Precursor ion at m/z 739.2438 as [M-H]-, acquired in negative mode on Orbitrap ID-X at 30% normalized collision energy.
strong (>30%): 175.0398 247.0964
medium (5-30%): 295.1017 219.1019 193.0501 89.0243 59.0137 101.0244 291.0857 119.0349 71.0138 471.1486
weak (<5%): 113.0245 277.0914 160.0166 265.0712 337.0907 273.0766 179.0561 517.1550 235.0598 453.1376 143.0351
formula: C34H44O18
smiles: COc1cc(C=CC(=O)OC(C)(C)C(OC2OC(CO)C(O)C(O)C2O)C(=O)OCc2ccc(OC3OC(CO)C(O)C(O)C3O)cc2)ccc1O
